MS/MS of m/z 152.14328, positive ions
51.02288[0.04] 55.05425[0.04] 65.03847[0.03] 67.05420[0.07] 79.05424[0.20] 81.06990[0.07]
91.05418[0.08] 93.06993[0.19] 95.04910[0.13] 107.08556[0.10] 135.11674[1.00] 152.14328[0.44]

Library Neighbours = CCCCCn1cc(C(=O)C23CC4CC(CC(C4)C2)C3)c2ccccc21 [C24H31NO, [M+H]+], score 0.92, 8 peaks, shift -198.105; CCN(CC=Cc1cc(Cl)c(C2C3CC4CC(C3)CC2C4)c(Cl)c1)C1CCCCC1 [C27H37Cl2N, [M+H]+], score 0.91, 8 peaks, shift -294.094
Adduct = [M+H]+
Formula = C10H17N
Fragments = 135.11674 C10H15+, 93.06993 C7H9+, 79.05424 C6H7+
Groups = primary amine
Smiles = NC12CC3CC(CC(C3)C1)C2
Name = amantadine
Instrument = Orbitrap ID-X, MSn scans merged into one pseudo-MS2
Collision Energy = merged NCE 20/30/40/60
